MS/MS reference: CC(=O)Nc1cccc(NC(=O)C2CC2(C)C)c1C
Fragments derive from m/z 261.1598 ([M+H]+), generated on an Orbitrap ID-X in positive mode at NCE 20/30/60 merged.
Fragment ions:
mz 69.0696 abund 22
mz 97.0645 abund 65
mz 106.0649 abund 36
mz 123.0915 abund 61
mz 124.0754 abund 27
mz 165.1021 abund 96
mz 243.1493 abund 29
mz 261.1597 abund 100
